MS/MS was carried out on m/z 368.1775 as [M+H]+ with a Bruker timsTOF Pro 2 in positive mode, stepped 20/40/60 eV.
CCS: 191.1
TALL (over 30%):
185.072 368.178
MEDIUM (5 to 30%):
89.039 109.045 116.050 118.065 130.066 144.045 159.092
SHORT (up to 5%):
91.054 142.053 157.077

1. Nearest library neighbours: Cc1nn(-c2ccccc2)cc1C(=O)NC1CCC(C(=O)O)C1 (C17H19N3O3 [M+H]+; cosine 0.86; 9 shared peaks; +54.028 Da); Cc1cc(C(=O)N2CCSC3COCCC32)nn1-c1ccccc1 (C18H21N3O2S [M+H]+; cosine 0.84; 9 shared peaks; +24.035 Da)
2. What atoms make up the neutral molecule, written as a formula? C21H22FN3O2
3. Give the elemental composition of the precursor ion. C21H23FN3O2+
4. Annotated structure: Cc1cc(C(=O)NCC(CO)Cc2ccccc2F)nn1-c1ccccc1
5. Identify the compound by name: N-{2-[(2-fluorophenyl)methyl]-3-hydroxypropyl}-5-methyl-1-phenyl-1H-pyrazole-3-carboxamide
